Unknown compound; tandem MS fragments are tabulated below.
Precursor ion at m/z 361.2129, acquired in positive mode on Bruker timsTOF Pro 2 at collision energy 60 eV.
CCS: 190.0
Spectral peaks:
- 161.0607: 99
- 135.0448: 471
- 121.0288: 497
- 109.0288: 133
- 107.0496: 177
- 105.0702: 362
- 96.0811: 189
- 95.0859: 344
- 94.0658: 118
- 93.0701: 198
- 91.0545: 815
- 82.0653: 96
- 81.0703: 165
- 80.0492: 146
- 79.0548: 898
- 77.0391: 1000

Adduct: [M+H]+
Formula: C20H28N2O4
Name: 3-cyclobutyl-N-[2-(2,3-dihydro-1,4-benzodioxin-2-yl)ethyl]-3-(methoxymethyl)azetidine-1-carboxamide
Smiles: COCC1(C2CCC2)CN(C(=O)NCCC2COc3ccccc3O2)C1
